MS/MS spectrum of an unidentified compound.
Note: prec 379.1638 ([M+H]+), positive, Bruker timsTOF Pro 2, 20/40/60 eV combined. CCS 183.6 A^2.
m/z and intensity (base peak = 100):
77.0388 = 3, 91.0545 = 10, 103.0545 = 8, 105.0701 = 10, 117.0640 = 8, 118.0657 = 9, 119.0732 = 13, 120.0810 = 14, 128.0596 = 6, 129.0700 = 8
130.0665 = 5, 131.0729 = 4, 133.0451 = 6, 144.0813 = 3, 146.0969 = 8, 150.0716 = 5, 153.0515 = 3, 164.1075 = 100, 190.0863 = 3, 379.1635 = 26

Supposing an [M+H]+ ion, M works out to 379.1638 - 1.0073 = 378.1565 Da.
Taking C20H21F3N2O2 from the 102 candidates at 10 ppm (+2.7 ppm error, RDBE 10).
Annotated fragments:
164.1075 C10H14NO+, loss of C10H8F3NO
146.0969 C10H12N+, loss of C10H10F3NO2
120.0810 C8H10N+, loss of C12H12F3NO2
119.0732 C8H9N+, loss of C12H13F3NO2
117.0640 C4H9N2O2+, loss of C16H13F3
105.0701 C8H9+, loss of C12H13F3N2O2
91.0545 C7H7+, loss of C13H15F3N2O2; benzyl/tropylium
Interpreted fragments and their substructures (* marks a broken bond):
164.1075 *N1CCOC(c2ccccc2)C1
120.0810 *NCCc1ccccc1*
119.0732 *NCCc1ccccc1*
Correct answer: O=C(NCCc1ccccc1C(F)(F)F)N1CCOC(c2ccccc2)C1 with formula C20H21F3N2O2
